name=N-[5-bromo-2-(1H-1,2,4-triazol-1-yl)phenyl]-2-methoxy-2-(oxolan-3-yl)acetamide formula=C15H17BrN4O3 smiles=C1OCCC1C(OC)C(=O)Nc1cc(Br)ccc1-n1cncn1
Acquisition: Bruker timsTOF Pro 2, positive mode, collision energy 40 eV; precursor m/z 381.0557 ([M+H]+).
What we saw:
83.0496: 100 C5H7O+; 85.0653: 75 C5H9O+; 115.0752: 3 C6H11O2+; 159.0420: 3; 187.0579: 4; 222.0902: 3; 238.9920: 16 C8H8BrN4+; 248.9765: 18 C9H6BrN4+; 260.9922: 7; 264.9703: 4 C9H6BrN4O+; 301.0075: 6 C13H10BrN4+; 331.0199: 6 C14H12BrN4O+
